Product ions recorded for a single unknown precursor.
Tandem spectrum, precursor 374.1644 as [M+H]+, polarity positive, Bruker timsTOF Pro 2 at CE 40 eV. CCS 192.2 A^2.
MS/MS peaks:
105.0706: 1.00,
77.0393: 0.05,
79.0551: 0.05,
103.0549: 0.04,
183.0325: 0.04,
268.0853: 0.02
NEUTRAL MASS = 373.1557
FRAGMENTS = 105.0706 C8H9+; 79.0551 C6H7+; 77.0393 C6H5+
FORMULA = C20H24ClN3O2
RDBE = 10
NAME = 3-chloro-N-ethyl-N-[(2-methylphenyl)methyl]-5-(morpholine-4-carbonyl)pyridin-2-amine
SMILES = CCN(Cc1ccccc1C)c1ncc(C(=O)N2CCOCC2)cc1Cl
